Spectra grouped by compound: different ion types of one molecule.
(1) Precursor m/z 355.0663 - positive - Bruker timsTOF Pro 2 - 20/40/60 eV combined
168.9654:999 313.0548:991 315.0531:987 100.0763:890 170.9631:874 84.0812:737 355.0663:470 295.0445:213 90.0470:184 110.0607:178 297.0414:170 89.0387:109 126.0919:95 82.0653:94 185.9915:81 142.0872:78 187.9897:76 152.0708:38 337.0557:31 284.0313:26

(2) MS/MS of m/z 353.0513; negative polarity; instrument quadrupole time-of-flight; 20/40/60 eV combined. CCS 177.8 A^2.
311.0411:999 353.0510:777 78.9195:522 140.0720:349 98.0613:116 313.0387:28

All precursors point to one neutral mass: 354.0590 from 355.0663 as [M+H]+; 354.0586 from 353.0513 as [M-H]-.
Q: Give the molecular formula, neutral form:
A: C15H19BrN2O3
Q: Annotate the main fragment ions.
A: from the [M+H]+ precursor, 313.0548 C13H18BrN2O2+; 295.0445 C13H16BrN2O+; 168.9654 C7H6Br+; 100.0763 C5H10NO+; 84.0812 C5H10N+
Q: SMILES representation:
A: CC(=O)N1CCCC(O)(C(=O)NCc2cccc(Br)c2)C1
Q: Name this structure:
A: 1-acetyl-N-[(3-bromophenyl)methyl]-3-hydroxypiperidine-3-carboxamide
